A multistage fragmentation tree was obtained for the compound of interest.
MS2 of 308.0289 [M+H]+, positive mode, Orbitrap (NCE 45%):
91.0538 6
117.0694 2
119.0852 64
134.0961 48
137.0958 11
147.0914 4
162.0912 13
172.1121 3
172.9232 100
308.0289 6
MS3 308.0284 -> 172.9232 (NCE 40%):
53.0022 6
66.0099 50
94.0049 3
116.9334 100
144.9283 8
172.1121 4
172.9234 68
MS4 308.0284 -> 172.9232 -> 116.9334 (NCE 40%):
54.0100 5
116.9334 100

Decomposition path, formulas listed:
C14H15BrNO2+ -(C9H13N)-> C5H2BrO2+ -(C2O2)-> C3H2Br+
FORMULA	C14H14BrNO2
NAME	5-bromo-N-mesityl-2-furamide
SMILES	c1c(C)cc(C)c(NC(=O)c2ccc(Br)o2)c1C
